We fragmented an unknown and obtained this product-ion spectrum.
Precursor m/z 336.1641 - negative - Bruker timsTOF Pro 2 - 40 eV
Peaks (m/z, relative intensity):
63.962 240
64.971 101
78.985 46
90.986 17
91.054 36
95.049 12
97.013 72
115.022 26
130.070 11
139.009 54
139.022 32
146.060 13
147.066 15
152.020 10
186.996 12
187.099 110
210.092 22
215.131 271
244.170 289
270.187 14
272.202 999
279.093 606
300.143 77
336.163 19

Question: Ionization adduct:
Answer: [M-H]-
Question: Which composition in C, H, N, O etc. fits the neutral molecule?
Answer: C18H27NO3S
Question: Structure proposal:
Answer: c1ccc(C)cc1C(NC(=O)C1CCS(=O)(=O)CC1)C(C)(C)C
Question: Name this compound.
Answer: N-[2,2-dimethyl-1-(3-methylphenyl)propyl]-1,1-dioxo-1lambda6-thiane-4-carboxamide
